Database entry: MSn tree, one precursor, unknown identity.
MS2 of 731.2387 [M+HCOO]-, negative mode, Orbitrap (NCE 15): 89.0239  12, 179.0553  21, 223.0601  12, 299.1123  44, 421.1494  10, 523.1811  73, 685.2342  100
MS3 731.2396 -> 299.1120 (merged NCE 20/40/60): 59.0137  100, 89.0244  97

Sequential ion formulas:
C32H43O19- -(C18H24O12)-> C14H19O7-
Q: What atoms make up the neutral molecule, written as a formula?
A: C31H42O17
Q: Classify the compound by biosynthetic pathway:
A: Terpenoids; Monoterpenoids
Q: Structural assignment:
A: CC=C1C(OC2OC(CO)C(O)C(O)C2O)OC=C(C(=O)OC)C1CC(=O)OCC1OC(OCCc2ccc(O)cc2)C(O)C(O)C1O
Q: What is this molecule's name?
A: Nuezhenide
Q: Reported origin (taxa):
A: Ligustrum lucidum, Ligustrum japonicum and others
